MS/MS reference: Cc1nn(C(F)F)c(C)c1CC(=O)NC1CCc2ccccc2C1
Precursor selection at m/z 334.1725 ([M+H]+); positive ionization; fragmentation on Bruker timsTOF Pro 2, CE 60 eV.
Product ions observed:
ms2 <- data.frame(peak_mz = c(91.056, 103.055, 105.047, 109.078, 115.054, 116.062, 121.062, 127.054, 128.062, 129.071, 131.085, 159.074, 164.085),
  rel_int = c(100, 9, 5, 12, 3, 16, 3, 11, 5, 19, 27, 10, 3),
  ann = c(NA, "C8H7+", NA, NA, "C9H7+", NA, "C6H7N3+", "C10H7+", NA, NA, "C10H11+", "C7H9F2N2+", NA))
